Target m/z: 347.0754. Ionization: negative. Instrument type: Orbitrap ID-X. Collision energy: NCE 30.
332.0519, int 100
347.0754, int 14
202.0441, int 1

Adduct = [M-H]-
Formula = C14H16N6OS2
Fragments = 332.0519 C13H12N6OS2-
Rdbe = 10
Smiles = C[S+]([O-])c1nncn1Cc1nc(N)c2c3c(sc2n1)CCCC3
